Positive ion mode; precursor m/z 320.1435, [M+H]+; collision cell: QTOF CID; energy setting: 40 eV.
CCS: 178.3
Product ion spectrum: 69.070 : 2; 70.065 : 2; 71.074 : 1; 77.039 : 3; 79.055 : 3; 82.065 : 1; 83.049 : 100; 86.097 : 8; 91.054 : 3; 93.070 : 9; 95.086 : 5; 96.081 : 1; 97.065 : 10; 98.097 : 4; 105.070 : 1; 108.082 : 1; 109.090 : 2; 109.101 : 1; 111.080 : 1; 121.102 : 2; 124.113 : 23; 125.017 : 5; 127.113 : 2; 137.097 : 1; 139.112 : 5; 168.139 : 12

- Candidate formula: C16H21N3O2S
- What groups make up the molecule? secondary amine, thiophene
- Best-matching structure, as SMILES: CC1(C)C(NCc2nc(-c3ccsc3)no2)C2CCCOC21
